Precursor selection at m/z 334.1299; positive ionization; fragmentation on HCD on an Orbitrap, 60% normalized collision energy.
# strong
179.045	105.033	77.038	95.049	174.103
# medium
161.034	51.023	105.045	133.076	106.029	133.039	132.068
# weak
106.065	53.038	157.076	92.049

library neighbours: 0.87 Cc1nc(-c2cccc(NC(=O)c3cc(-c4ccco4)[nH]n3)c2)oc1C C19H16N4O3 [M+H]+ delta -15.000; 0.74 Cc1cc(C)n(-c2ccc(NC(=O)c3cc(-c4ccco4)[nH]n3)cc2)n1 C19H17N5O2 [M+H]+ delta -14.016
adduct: [M+H]+
candidate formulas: C18H15N5O2 (+0.1 ppm), C10H25ClFN5S2 (+0.7 ppm), C11H20F4N3O2P (-0.9 ppm), C18H23NOS2 (+1.6 ppm), C15H24FNO2S2 (-1.9 ppm); 28 CHNOPSFCl formulas within 5 ppm
formula: C18H15N5O2
fragments: 174.103 C10H12N3+, 161.034 C8H5N2O2+, 157.076 C10H9N2+, 133.039 C7H5N2O+, 105.045 C6H5N2+, 105.033 C7H5O+, 77.038 C6H5+, 51.023 C4H3+
groups: amide, benzene ring, furan, pyrazole
smiles: Cc1ccn(-c2cccc(NC(=O)c3cc(-c4ccoc4)n[nH]3)c2)n1
